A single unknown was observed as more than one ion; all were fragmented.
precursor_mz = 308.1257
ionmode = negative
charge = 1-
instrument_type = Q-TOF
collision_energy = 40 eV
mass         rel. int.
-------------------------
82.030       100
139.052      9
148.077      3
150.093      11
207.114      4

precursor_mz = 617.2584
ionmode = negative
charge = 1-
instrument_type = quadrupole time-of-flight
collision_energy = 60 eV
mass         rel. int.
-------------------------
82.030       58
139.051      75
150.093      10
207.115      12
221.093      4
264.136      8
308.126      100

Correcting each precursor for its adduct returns 309.1330 from 308.1257 as [M-H]-; 309.1328 from 617.2584 as [2M-H]-.
formula: C14H19N3O5
fragments: from the [2M-H]- precursor, 308.126 C14H18N3O5-, 264.136 C13H18N3O3-, 221.093 C11H13N2O3-, 139.051 C6H7N2O2-, 82.030 C4H4NO-
smiles: CCC1(C(=O)O)CCN(C(=O)c2cn(C)c(=O)n(C)c2=O)C1
